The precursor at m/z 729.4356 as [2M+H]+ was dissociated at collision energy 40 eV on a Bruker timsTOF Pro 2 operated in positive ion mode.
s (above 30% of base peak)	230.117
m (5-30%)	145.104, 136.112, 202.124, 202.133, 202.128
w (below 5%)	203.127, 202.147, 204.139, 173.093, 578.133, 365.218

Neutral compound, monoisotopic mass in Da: 364.2151. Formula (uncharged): C23H28N2O2. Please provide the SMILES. Cc1cccc(C2(C(=O)NCC(=O)Nc3c(C)cc(C)cc3C)CCC2)c1.
